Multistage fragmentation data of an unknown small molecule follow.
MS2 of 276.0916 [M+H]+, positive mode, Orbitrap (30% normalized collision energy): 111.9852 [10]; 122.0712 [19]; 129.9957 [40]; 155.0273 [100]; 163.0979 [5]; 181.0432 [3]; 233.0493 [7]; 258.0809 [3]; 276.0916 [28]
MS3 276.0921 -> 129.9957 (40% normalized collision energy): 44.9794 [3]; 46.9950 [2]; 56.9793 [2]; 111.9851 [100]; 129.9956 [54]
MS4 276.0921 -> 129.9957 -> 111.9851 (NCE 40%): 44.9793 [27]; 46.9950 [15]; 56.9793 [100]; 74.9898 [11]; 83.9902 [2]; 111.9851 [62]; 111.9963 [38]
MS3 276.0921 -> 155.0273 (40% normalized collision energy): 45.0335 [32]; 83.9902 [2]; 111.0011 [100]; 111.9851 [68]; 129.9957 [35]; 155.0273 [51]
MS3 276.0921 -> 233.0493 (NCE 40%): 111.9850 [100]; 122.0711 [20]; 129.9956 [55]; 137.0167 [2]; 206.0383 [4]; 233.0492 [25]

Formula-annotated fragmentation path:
C12H14N5OS+ -(C6H7N3)-> C6H7N2OS+
C12H14N5OS+ -(C2H5N)-> C10H9N4OS+
FORMULA	C12H13N5OS
SMILES	O=C(c1cscn1)N1CCN(c2ncccn2)CC1
